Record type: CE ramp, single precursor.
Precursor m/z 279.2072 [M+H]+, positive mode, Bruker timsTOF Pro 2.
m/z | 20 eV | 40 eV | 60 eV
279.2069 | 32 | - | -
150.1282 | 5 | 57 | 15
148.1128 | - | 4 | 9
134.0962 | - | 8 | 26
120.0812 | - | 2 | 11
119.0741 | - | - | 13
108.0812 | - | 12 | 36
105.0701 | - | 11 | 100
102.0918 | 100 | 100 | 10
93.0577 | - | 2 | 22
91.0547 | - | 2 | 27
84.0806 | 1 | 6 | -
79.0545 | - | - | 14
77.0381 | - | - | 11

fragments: 150.1282 C10H16N+; 134.0962 C9H12N+; 120.0812 C8H10N+; 119.0741 C8H9N+; 108.0812 C7H10N+; 102.0918 C5H12NO+; 93.0577 C6H7N+; 91.0547 C7H7+
formula: C16H26N2O2
smiles: CCC(CO)NCC(=O)Nc1c(C)cccc1C(C)C
